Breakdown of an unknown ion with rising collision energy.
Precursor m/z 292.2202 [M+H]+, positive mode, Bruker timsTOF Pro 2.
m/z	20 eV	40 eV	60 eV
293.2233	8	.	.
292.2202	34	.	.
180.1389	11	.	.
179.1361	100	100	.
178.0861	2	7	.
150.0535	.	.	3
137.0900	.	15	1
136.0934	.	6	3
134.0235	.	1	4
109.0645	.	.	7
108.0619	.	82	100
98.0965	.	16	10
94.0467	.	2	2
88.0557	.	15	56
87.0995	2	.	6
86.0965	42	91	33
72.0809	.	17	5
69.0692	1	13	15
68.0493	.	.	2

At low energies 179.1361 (C8H17F2N2+) dominates the spectrum; 108.0619 (C4H8F2N+) does so at high energies.
Q: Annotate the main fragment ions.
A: 179.1361 C8H17F2N2+, 137.0900 C5H11F2N2+, 108.0619 C4H8F2N+, 98.0965 C6H12N+, 88.0557 C4H7FN+, 86.0965 C5H12N+, 72.0809 C4H10N+, 69.0692 C5H9+
Q: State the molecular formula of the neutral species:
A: C14H27F2N3O
Q: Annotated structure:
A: N1(C(=O)C(N)C(C)CC)CCN(CC(F)F)C(CC)C1
